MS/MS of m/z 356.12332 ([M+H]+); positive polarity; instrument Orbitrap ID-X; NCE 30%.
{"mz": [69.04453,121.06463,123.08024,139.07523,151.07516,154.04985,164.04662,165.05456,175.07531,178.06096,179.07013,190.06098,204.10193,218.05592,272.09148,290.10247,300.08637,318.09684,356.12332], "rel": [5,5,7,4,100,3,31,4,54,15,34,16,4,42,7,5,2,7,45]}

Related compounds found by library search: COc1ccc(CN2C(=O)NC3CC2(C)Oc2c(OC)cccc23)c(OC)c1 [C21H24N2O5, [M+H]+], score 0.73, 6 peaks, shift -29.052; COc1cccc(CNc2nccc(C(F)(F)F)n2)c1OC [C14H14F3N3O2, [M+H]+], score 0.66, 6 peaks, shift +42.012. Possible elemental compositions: C14H21F3NO4P (0.0 ppm), C15H21ClF3NO3 (-0.5 ppm), C11H20ClF2N7S (+0.8 ppm), C18H17N3O5 (-2.2 ppm), C17H23FNO2PS (-3.0 ppm); 43 CHNOPSFCl formulas within 5 ppm. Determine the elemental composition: C18H17N3O5. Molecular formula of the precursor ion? C18H18N3O5+. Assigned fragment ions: 272.09148 C15H14NO4+; 218.05592 C10H8N3O3+; 190.06098 C9H8N3O2+; 179.07013 C10H11O3+; 178.06096 C8H8N3O2+; 151.07516 C9H11O2+; 123.08024 C8H11O+; 121.06463 C8H9O+. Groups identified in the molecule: ketone, methoxy, benzene ring, pyridine. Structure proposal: n1c(C)noc1-c1cccn(CC(=O)c2cc(OC)ccc2OC)c1=O.
